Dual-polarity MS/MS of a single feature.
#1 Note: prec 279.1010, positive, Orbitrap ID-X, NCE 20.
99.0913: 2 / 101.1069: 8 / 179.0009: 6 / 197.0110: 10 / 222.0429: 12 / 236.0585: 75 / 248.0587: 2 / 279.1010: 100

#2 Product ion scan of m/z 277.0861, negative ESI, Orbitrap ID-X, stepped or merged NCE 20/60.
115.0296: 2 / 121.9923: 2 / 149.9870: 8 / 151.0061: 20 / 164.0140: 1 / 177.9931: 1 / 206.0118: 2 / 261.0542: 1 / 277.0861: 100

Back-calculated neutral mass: 278.0937 from 279.1010 as [M+H]+; 278.0934 from 277.0861 as [M-H]-.
Q: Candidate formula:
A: C13H15ClN4O
Q: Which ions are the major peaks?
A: from the [M+H]+ precursor, 236.0585 C11H11ClN3O+, 222.0429 C10H9ClN3O+, 179.0009 C8H4ClN2O+, 101.1069 C5H13N2+
Q: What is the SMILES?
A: C1CN(C)CCN1C(=O)c1n[nH]c2ccc(Cl)cc12
Q: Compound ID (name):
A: 5-chloro-3-(4-methylpiperazine-1-carbonyl)-1H-indazole
